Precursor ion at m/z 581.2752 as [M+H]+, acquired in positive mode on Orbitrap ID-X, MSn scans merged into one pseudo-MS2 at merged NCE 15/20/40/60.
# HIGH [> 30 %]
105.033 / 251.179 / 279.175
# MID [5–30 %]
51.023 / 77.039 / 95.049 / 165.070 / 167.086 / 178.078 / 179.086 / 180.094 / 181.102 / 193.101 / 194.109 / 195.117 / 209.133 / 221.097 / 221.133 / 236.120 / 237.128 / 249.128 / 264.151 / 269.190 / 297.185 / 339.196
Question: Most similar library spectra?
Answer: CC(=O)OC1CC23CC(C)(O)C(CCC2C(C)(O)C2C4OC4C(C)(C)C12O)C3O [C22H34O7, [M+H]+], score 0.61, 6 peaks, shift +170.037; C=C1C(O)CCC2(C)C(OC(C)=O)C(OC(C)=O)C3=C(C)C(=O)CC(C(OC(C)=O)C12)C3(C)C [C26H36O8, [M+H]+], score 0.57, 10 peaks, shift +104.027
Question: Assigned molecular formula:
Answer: C33H40O9
Question: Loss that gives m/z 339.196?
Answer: C11H14O6
Question: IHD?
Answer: 14
Question: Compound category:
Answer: Lipids and lipid-like molecules > Prenol lipids
Question: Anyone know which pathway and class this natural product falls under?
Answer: Terpenoids > Diterpenoids
Question: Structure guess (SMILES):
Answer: CC(=O)OCC1=CCC2C(C=C(C)C(=O)C3(OC(C)=O)CC(C)C(OC(=O)c4ccccc4)C3C1OC(C)=O)C2(C)C
Question: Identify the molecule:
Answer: Euphorbia factor L7b
